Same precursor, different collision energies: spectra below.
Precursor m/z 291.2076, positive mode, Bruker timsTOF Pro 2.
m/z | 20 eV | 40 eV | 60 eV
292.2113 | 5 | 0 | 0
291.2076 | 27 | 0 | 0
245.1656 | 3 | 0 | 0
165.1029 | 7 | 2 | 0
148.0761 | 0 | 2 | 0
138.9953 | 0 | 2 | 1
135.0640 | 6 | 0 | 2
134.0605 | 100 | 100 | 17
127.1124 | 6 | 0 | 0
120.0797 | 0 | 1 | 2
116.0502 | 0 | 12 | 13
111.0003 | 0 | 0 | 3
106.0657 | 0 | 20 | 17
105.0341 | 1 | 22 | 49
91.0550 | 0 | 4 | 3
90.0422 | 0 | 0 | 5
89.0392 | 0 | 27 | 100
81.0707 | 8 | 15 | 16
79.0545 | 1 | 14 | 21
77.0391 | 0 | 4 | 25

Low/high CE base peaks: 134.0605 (C8H8NO+) / 89.0392 (C7H5+).
What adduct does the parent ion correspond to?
[M+H]+
Label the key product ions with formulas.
134.0605 C8H8NO+, 116.0502 C8H6N+, 106.0657 C7H8N+, 105.0341 C7H5O+, 89.0392 C7H5+, 81.0707 C6H9+, 79.0545 C6H7+, 77.0391 C6H5+
Composition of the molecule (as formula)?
C17H26N2O2
What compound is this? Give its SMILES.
CCOC1CC(N(C)C(=O)c2ccc(CN)cc2)C1(C)C
